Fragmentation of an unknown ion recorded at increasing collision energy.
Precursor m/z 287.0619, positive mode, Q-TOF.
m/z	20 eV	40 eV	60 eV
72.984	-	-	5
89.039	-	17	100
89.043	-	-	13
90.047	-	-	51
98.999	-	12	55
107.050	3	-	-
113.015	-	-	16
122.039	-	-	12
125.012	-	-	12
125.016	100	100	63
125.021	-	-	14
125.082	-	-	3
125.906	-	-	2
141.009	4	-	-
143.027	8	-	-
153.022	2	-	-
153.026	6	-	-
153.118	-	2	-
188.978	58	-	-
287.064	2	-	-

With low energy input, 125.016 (C7H6Cl+) is the prominent product ion; with high energy input, 89.039 (C7H5+) is.
Precursor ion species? [M+H]+
Which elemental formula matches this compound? C12H15ClN2O2S
2D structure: CCC(CC#N)NS(=O)(=O)c1ccc(Cl)cc1C
